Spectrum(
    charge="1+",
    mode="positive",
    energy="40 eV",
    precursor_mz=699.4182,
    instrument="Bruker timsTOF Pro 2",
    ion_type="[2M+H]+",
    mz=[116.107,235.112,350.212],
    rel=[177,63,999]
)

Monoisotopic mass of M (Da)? 349.2042
Formula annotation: C23H27NO2
Formula, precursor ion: C46H55N2O4+
Write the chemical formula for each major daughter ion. 350.212 C23H28NO2+, 235.112 C17H15O+, 116.107 C6H14NO+
What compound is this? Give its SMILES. O=C(CCCc1ccc2c(c1)-c1ccccc1C2)N1CCC(CO)CC1
